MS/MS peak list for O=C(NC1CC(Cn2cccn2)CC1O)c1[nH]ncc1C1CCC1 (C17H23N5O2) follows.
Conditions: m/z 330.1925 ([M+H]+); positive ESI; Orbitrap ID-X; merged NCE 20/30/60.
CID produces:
strong (>30%): 69.0444 [C3H5N2+] 79.0538 [C6H7+] 96.0804 [C6H10N+] 147.0913 [C9H11N2+] 312.1819 [C17H22N5O+]
medium (5-30%): 93.0443 [C5H5N2+] 94.0647 [C6H8N+] 95.0487 [C6H7O+] 114.0910 [C6H12NO+] 119.0600 [C7H7N2+] 121.0756 [C7H9N2+] 139.0498 149.0706 [C8H9N2O+] 165.0544 165.1020 [C9H13N2O+] 167.0812 187.0611 244.1443 [C14H18N3O+] 262.1548 [C14H20N3O2+] 330.1919 [C17H24N5O2+]
